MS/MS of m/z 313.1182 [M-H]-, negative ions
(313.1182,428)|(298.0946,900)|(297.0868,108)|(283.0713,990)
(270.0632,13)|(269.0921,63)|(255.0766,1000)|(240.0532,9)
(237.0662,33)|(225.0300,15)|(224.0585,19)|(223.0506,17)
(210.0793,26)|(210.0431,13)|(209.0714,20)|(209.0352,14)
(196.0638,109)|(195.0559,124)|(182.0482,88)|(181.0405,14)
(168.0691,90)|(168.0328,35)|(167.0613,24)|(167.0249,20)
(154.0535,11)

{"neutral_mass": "314.1267", "candidate_formulas": "C13H22F3O3P (-1.2 ppm), C17H18N2O4 (-3.8 ppm), C8H20FN6O4P (-4.1 ppm); 23 CHNOPSFCl formulas within 5 ppm", "formula": "C17H18N2O4", "fragments": "298.0946 C16H14N2O4-, 283.0713 C15H11N2O4-, 255.0766 C14H11N2O3-", "rdbe": "10", "groups": "ester, methoxy, benzene ring, pyridine, indole", "smiles": "CCc1c(C(=O)OC)ncc2[nH]c3cc(OC)c(OC)cc3c12", "name": "DMCM", "instrument": "Orbitrap ID-X, MSn scans merged into one pseudo-MS2", "collision_energy": "stepped or merged NCE 20/30/40/60"}
